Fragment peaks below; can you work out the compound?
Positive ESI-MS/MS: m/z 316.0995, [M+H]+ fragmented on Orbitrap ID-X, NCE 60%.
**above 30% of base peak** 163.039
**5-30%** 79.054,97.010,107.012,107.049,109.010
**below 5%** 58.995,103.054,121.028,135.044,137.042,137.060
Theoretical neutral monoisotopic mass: 315.0929
Best-matching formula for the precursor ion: C17H18NO3S+
Base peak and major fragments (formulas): 163.039 C9H7O3+, 109.010 C6H5S+, 107.049 C7H7O+, 107.012 C6H3O2+, 79.054 C6H7+
Which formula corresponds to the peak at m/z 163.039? C9H7O3+
Loss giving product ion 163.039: C8H11NS
Determine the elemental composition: C17H17NO3S
Calc. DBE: 10
Groups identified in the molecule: amide, benzene ring, thiophene
Give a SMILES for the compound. O=C(NCC1(c2ccsc2)CC1)c1cccc2c1OCCO2
